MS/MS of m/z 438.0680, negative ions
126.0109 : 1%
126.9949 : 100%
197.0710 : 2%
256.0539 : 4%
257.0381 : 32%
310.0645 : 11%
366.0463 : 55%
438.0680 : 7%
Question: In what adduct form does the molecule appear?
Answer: [M-H]-
Question: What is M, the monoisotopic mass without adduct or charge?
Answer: 439.0757
Question: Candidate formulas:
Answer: C23H11ClFN7 (+1.0 ppm), C22H18ClN3O3S (-1.1 ppm), C15H12ClF6N7 (+1.3 ppm), C21H15F5NO2P (-1.8 ppm), C21H7F2N9O (+2.5 ppm); 147 CHNOPSFCl formulas within 5 ppm
Question: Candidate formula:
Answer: C22H18ClN3O3S
Question: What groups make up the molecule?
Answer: amide; lactam; benzene ring; pyridine; aryl chloride
Question: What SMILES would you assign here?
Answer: CC(Oc1cccc(Cl)c1)C(=O)Nc1ccc2c(c1)Sc1ncccc1C(=O)N2C
Question: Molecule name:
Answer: 2-(3-chlorophenoxy)-N-(6-methyl-5-oxo-5,6-dihydropyrido[2,3-b][1,5]benzothiazepin-9-yl)propanamide
Question: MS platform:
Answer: Orbitrap ID-X
Question: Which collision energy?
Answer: 30% (normalized)
